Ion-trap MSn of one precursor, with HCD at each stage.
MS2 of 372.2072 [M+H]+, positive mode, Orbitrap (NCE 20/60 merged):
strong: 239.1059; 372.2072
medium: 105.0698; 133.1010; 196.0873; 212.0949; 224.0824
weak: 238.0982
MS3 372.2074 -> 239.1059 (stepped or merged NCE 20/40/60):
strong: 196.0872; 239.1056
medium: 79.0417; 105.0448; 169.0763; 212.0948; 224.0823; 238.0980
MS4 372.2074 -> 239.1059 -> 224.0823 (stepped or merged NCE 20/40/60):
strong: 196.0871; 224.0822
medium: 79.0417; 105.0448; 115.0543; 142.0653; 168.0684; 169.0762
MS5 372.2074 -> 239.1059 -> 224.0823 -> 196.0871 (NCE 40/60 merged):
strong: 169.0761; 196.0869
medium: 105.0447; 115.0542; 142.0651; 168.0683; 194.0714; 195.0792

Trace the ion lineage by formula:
C24H26N3O+ -(C10H13)-> C14H13N3O+ -(CH3)-> C13H10N3O+ -(CO)-> C12H10N3+
formula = C24H25N3O
smiles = COc1ccc(-n2cnc3cc(NCc4ccc(C(C)C)cc4)ccc32)cc1
